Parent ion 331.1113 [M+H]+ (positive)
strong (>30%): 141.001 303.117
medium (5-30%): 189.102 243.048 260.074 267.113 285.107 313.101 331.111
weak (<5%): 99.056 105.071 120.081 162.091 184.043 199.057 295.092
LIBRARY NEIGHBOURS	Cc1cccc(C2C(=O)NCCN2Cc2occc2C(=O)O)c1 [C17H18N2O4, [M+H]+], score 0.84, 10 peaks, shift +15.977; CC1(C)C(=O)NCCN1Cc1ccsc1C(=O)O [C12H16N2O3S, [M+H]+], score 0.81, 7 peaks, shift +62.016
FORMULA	C17H18N2O3S
FRAGMENTS	313.101 C17H17N2O2S+; 303.117 C16H19N2O2S+; 260.074 C14H14NO2S+; 189.102 C11H13N2O+; 141.001 C6H5O2S+
SMILES	N1(Cc2csc(C(=O)O)c2)CCNC(=O)C1c1cccc(C)c1
NAME	4-{[2-(3-methylphenyl)-3-oxopiperazin-1-yl]methyl}thiophene-2-carboxylic acid
INSTRUMENT	Bruker timsTOF Pro 2
COLLISION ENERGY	20 eV
CCS	181.2
